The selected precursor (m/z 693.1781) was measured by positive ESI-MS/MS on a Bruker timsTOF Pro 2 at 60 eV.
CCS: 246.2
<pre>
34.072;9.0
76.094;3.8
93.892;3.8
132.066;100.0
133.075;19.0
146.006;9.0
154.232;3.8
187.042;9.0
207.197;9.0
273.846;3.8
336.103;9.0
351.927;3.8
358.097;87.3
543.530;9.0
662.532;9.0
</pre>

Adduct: [2M+Na]+
Formula: C15H17N3O4S
Precursor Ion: C30H34N6NaO8S2+
Rdbe: 9
Groups: carboxylic acid; aniline nitrogen; sulfonamide; benzene ring; imidazole
Smiles: CCn1cc(S(=O)(=O)N2CCc3cc(C(=O)O)ccc32)nc1C
